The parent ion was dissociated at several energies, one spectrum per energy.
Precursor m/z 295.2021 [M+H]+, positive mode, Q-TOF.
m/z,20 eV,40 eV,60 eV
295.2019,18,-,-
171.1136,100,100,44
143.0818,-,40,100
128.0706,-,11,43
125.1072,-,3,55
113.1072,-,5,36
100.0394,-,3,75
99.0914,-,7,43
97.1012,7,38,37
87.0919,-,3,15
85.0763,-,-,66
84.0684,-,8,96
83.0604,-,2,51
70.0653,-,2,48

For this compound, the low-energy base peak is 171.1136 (C8H15N2O2+) and the high-energy base peak is 143.0818 (C6H11N2O2+).
FRAGMENTS	171.1136 C8H15N2O2+; 143.0818 C6H11N2O2+; 128.0706 C6H10NO2+; 125.1072 C7H13N2+; 113.1072 C6H13N2+; 100.0394 C4H6NO2+; 99.0914 C5H11N2+; 97.1012 C7H13+
FORMULA	C16H26N2O3
SMILES	C1CN(C(=O)CC2CCCCC2)CCN1C1CCOC1=O
